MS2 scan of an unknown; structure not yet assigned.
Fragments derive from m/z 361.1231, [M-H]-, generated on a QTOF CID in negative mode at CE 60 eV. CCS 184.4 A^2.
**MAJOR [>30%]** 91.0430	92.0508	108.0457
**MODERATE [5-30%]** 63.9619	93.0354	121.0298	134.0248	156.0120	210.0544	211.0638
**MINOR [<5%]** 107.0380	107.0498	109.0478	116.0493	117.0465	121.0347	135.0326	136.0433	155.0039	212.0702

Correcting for [M-H]-, the parent compound comes out at 361.1231 + 1.0073 = 362.1304 Da.
Formula: C18H22N2O4S, +1.0 ppm, RDBE 9 (one of 102 candidates at 10 ppm).
The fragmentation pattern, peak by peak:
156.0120 C6H6NO2S-, loss of C12H15NO2
155.0039 C6H5NO2S-, loss of C12H16NO2
121.0298 C7H5O2-, loss of C11H16N2O2S
93.0354 C6H5O-, loss of C12H16N2O3S
92.0508 C6H6N-, loss of C12H15NO4S
91.0430 C6H5N-, loss of C12H16NO4S
63.9619 O2S-, loss of C18H21N2O2
The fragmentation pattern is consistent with COc1ccc(OC)c(CNc2cccc(S(=O)(=O)NC3CC3)c2)c1, formula C18H22N2O4S.
